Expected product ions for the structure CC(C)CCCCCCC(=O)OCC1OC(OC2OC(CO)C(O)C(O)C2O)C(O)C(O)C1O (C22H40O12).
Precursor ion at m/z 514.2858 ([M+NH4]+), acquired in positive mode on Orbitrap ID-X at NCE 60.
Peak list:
intense (30-100%) | 81.0696 [C6H9+] 85.0281 [C4H5O2+] 81.0332 [C5H5O+] 95.0852 [C7H11+] 69.0332 [C4H5O+] 69.0696 [C5H9+] 97.0281 [C5H5O2+] 71.0852 [C5H11+]
